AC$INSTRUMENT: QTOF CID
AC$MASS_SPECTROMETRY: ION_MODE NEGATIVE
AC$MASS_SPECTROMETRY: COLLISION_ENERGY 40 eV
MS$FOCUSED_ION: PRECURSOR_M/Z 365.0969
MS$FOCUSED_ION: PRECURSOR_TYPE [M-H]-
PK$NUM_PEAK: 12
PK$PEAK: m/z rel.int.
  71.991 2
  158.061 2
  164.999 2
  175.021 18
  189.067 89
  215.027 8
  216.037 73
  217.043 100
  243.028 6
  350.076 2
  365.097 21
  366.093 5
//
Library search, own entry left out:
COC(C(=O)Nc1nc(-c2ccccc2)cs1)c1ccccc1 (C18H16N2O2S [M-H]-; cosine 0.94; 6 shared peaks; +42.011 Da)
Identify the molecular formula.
C20H18N2O3S
Give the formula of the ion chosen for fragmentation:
C20H17N2O3S-
Any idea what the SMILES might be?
COC(C(=O)Nc1nc(-c2ccc3c(c2)COC3)cs1)c1ccccc1
